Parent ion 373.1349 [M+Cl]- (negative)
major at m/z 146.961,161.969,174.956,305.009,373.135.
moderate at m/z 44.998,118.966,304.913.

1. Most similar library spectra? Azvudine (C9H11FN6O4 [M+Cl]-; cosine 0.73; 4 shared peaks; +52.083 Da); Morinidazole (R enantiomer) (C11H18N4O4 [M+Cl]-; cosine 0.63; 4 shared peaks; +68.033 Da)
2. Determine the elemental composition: C17H26N2O3S
3. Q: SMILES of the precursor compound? c1(C(C)NC(=O)CN(C2CCCCC2)S(C)(=O)=O)ccccc1
4. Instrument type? Orbitrap ID-X, MSn scans merged into one pseudo-MS2
5. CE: stepped or merged NCE 15/20/40/60
